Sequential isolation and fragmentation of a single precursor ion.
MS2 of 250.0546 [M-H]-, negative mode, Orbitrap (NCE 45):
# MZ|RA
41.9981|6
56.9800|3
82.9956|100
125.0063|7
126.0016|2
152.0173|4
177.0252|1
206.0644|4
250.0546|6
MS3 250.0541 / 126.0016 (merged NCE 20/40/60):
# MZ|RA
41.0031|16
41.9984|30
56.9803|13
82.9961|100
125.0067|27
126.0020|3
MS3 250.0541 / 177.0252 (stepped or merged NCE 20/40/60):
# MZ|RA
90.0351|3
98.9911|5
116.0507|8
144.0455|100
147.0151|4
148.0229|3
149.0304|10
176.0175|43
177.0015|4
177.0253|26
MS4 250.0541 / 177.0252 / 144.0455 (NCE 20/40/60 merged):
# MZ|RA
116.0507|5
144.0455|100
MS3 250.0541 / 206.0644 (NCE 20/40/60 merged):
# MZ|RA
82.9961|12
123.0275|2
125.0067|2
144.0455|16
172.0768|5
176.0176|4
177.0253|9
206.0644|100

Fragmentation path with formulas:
C12H12NO3S-, minus C7H8O2 gives C5H4NOS-
C12H12NO3S-, minus C3H5O2 gives C9H7NOS-, minus HS gives C9H6NO-
C12H12NO3S-, minus CO2 gives C11H12NOS-
Formula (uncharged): C12H13NO3S. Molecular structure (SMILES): O=C(O)C1CC2CCC1N2C(=O)c1ccsc1.
